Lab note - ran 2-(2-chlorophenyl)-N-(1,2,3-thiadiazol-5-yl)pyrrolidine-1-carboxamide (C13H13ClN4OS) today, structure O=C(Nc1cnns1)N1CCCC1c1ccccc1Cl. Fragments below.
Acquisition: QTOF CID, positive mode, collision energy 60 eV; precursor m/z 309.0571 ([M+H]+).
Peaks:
89.039 (6, C7H5+), 99.000 (3), 115.055 (46, C9H7+), 125.016 (100, C7H6Cl+), 127.055 (17, C10H7+), 128.062 (42, C10H8+), 129.070 (92, C10H9+), 130.078 (91, C10H10+), 137.016 (5, C8H6Cl+), 138.012 (5), 150.024 (3, C9H7Cl+), 165.047 (6, C10H10Cl+), 180.058 (9, C10H11ClN+)
CCS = 165.8
